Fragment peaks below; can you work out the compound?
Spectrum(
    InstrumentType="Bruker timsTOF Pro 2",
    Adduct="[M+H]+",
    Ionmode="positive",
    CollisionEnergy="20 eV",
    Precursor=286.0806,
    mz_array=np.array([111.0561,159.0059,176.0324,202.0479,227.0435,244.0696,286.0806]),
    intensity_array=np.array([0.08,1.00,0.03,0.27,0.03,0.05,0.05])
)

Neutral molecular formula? C12H10F3N3O2. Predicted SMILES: c1cc(F)c(C(=O)NC(C)c2noc(C)n2)c(F)c1F. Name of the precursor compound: 2,3,6-trifluoro-N-[1-(5-methyl-1,2,4-oxadiazol-3-yl)ethyl]benzamide.
